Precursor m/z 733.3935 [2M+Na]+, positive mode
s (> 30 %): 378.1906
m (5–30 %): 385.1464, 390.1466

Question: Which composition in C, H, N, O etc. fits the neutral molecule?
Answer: C19H25N5O2
Question: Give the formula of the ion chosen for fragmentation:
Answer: C38H50N10NaO4+
Question: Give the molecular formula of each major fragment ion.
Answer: 378.1906 C19H25N5NaO2+
Question: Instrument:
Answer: Bruker timsTOF Pro 2
Question: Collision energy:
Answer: 20/40/60 eV combined
Question: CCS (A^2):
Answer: 262.6
